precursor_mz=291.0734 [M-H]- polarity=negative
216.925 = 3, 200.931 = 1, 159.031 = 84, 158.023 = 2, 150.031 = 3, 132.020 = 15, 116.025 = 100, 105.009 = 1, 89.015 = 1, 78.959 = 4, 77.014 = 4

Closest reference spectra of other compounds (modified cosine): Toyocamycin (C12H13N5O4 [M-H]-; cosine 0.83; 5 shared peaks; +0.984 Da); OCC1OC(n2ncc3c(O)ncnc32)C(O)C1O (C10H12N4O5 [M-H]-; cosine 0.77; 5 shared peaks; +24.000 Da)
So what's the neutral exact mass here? 292.0808
Determine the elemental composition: C12H12N4O5
Peak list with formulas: 159.031 C7H3N4O-, 132.020 C6H2N3O-, 116.025 C6H2N3-
Which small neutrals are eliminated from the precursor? C5H8O4 (an anhydropentose) to 159.031
What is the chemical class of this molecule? Pyrrolopyrimidine nucleosides and nucleotides
Best-matching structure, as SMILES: N#Cc1cn(C2OC(CO)C(O)C2O)c2nc[nH]c(=O)c12
Identify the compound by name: Jaspamycin
Instrument: Orbitrap ID-X
Energy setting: 60% (normalized)
